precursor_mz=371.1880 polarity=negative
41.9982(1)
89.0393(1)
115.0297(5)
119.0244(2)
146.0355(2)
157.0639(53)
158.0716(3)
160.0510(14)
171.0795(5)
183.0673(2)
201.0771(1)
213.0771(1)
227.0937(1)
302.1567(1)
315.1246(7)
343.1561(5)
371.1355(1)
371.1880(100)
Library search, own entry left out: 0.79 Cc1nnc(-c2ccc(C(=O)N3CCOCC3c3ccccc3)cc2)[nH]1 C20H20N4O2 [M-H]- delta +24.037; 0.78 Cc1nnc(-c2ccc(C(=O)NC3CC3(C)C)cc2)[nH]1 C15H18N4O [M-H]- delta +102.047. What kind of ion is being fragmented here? [M-H]-. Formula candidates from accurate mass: C15H26ClFN8 (-0.1 ppm), C23H24N4O (+0.7 ppm), C10H29ClN10OS (+4.8 ppm); 36 CHNOPSFCl formulas within 5 ppm. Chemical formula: C23H24N4O. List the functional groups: amide, benzene ring, piperidine, pyrrolidine. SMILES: Cc1nc(-c2ccc(C(=O)N3C4CCC3CC(c3ccccc3)C4)cc2)n[nH]1. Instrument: Orbitrap ID-X. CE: stepped or merged NCE 20/60/75.
